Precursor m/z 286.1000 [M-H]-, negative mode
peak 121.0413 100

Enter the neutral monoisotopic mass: 287.1070
Based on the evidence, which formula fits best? C15H14FN3O2
Functional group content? amide, benzene ring, pyrimidine, aryl fluoride
Substance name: 6-(2-fluoro-5-methylbenzoyl)-3H,4H,5H,6H,7H,8H-pyrido[4,3-d]pyrimidin-4-one
SMILES: C1c2c(nc[nH]c2=O)CCN1C(=O)c1cc(C)ccc1F
Which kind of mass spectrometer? Bruker timsTOF Pro 2
CE: 40 eV
CCS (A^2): 167.0
